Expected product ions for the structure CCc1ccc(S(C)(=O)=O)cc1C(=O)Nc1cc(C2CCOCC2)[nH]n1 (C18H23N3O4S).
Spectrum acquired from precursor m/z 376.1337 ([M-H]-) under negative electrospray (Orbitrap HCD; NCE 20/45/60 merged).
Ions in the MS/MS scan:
ion 192.077: 100 | ion 376.133: 98 | ion 162.067: 48 | ion 155.017: 13 | ion 174.067: 11 | ion 240.114: 8 | ion 78.985: 5 | ion 147.043: 4 | ion 297.148: 2
